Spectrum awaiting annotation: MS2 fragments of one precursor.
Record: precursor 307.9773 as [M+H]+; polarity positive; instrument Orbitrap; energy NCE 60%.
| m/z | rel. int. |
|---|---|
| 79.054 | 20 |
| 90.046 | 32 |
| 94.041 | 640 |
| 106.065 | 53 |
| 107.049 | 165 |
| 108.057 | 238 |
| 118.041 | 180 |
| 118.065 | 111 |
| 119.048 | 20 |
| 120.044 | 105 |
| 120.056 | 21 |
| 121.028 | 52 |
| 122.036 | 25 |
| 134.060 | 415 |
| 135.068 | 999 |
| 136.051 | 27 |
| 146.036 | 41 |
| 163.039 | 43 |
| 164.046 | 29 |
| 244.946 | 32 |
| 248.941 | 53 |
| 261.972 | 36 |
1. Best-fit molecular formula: C9H10INO3
2. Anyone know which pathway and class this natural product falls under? Amino acids and Peptides / Small peptides
3. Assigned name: 3-Iodo-L-tyrosine
4. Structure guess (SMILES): NC(Cc1ccc(O)c(I)c1)C(=O)O
5. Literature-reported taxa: Homo sapiens
